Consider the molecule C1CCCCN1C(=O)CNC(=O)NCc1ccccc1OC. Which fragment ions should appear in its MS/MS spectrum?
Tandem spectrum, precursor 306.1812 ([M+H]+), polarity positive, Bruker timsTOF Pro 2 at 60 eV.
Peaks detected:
* 91.0551/100 (C7H7+)
* 86.0976/80 (C5H12N+)
* 121.0663/11 (C8H9O+)
* 98.0974/10 (C6H12N+)
* 84.0815/8 (C5H10N+)
* 143.1184/5 (C7H15N2O+)
* 112.0764/4 (C6H10NO+)
* 101.0355/3 (C3H5N2O2+)
